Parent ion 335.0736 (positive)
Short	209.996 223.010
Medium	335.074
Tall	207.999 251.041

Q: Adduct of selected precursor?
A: [M+H]+
Q: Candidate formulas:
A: C12H15F5O3S (+0.4 ppm), C15H15ClN4OS (+2.4 ppm), C10H9F3N6O4 (+7.7 ppm), C12H25Cl2O2PS (-8.0 ppm), C8H11F5N6OS (+8.4 ppm); 102 CHNOPSFCl formulas within 10 ppm
Q: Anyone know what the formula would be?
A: C15H15ClN4OS
Q: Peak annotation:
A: 251.041 C12H12ClN2S+; 207.999 C10H7ClNS+
Q: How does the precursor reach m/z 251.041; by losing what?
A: C3H4N2O
Q: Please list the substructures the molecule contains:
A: tertiary amine; benzene ring; thiazole; aryl chloride
Q: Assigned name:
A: {[2-(4-chlorophenyl)-1,3-thiazol-4-yl]methyl}(methyl)[(5-methyl-1,2,4-oxadiazol-3-yl)methyl]amine
Q: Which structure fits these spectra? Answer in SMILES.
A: Cc1nc(CN(C)Cc2csc(-c3ccc(Cl)cc3)n2)no1
Q: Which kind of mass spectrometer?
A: Bruker timsTOF Pro 2
Q: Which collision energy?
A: 20 eV
Q: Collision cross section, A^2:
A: 176.4
